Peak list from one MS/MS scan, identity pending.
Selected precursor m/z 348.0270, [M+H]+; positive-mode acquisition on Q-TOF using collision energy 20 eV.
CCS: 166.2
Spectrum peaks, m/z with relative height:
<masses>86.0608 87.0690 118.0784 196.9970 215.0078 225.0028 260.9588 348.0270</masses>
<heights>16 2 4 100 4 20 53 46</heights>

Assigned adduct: [M+H]+. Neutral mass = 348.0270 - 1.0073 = 347.0197 Da.
Elemental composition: C13H18BrNO3S, +1.9 ppm, RDBE 5.
Interpreting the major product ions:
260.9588 C9H10BrO2S+, loss of morpholine (C4H9NO)
196.9970 C9H10Br+, loss of C4H9NO3S
118.0784 C9H10+, loss of C4H9BrNO3S
86.0608 C4H8NO+, loss of C9H11BrO2S
Fragment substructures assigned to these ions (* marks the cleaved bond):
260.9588 *S(=O)(=O)c1c(C)cc(C)c(Br)c1C
196.9970 *c1c(C)cc(C)c(Br)c1C
118.0784 *c1c(C)cc(C)c(*)c1C
86.0608 *N1CCOCC1
The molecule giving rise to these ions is Cc1cc(C)c(S(=O)(=O)N2CCOCC2)c(C)c1Br (C13H18BrNO3S).
